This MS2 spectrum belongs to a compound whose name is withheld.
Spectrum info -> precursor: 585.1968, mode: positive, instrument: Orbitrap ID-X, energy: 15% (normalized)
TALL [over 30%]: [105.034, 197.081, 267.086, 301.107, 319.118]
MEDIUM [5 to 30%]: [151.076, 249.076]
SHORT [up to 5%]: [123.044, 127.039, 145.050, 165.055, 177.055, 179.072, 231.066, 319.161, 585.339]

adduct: [M+H]+
formula: C30H32O12
name: Benzoylpaeoniflorin
smiles: CC12CC3(O)OC(O1)C1(COC(=O)c4ccccc4)C3CC21OC1OC(COC(=O)c2ccccc2)C(O)C(O)C1O
